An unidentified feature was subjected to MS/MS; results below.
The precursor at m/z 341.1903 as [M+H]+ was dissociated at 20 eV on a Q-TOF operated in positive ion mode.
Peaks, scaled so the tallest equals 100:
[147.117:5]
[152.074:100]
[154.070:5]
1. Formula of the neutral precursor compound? C17H28N2O3S
2. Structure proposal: Cc1cc(C)cc(CC(C)NC(=O)N(C)C(C)CS(C)(=O)=O)c1
